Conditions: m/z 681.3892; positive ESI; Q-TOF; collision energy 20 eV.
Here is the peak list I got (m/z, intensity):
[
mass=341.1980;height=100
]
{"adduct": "[2M+H]+", "formula": "C19H24N4O2", "fragments": "341.1980 C19H25N4O2+"}
